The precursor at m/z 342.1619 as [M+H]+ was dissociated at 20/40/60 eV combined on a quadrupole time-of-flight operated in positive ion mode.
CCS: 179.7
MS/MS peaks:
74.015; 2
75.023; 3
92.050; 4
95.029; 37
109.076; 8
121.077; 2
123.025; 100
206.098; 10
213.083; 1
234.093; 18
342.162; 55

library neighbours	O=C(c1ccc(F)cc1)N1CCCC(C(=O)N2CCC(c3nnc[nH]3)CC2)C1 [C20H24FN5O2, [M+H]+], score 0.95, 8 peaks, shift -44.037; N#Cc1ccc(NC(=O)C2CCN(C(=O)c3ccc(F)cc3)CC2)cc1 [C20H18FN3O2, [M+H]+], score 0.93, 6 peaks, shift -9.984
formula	C19H20FN3O2
fragments	234.093 C13H13FNO2+; 206.098 C12H13FNO+; 123.025 C7H4FO+; 109.076 C6H9N2+; 95.029 C6H4F+; 92.050 C6H6N+; 75.023 C6H3+
smiles	Cc1cccc(NC(=O)C2CCCN(C(=O)c3cccc(F)c3)C2)n1
